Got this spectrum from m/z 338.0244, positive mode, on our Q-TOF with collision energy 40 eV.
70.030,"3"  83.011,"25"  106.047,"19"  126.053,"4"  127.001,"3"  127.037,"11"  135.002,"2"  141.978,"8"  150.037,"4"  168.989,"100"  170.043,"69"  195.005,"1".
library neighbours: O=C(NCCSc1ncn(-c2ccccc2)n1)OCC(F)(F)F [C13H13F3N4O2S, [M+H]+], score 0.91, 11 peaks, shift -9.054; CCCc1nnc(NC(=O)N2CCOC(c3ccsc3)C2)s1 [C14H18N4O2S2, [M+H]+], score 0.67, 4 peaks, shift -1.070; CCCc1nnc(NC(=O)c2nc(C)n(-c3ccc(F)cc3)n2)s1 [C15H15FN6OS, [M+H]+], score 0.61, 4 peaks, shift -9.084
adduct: [M+H]+
formula: C11H10F3N3O2S2
fragments: 126.053 C4H7F3N+, 106.047 C4H6F2N+, 83.011 C2H2F3+
rdbe: 7
name: 2,2,2-trifluoroethyl N-(2-{thieno[3,2-d]pyrimidin-4-ylsulfanyl}ethyl)carbamate
smiles: FC(F)(F)COC(=O)NCCSc1ncnc2ccsc12
